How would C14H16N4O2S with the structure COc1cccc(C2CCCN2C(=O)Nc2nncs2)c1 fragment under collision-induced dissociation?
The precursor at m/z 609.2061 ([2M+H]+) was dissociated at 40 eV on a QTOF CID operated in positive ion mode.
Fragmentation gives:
102.0125 269 C2H4N3S+
103.0202 27
135.0436 292
161.0967 91 C11H13O+
178.1231 229 C11H16NO+
305.1069 999 C14H17N4O2S+
CCS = 228.4
